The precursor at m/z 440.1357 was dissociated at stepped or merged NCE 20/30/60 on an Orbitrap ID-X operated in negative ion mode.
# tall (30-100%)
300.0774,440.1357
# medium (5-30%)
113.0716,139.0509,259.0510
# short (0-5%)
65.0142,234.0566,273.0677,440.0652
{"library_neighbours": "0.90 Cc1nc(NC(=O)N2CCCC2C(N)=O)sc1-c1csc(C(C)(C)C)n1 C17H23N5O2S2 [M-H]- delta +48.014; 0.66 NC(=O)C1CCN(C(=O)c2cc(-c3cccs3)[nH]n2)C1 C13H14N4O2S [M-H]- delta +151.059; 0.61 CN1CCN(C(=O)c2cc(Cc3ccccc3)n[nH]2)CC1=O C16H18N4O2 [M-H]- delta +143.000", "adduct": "[M-H]-", "neutral_mass": "441.1446", "candidate_formulas": "C16H20F5N5O4 (-1.3 ppm), C19H22F3N5O2S (-3.7 ppm), C19H28ClF3NO3P (-4.0 ppm), C25H15N9 (-4.7 ppm); 113 CHNOPSFCl formulas within 5 ppm", "formula": "C19H22F3N5O2S", "fragments": "273.0677 C12H12F3N2S-; 139.0509 C6H7N2O2-; 113.0716 C5H9N2O-; 65.0142 C3HN2-", "class": "Organic acids and derivatives > Carboxylic acids and derivatives > Amino acids, peptides, and analogues", "groups": "amide; urea; pyridine; pyrrolidine; thiazole; trifluoromethyl", "name": "alpelisib", "smiles": "n1c(NC(=O)N2CCCC2C(N)=O)sc(-c2ccnc(C(C)(C)C(F)(F)F)c2)c1C"}
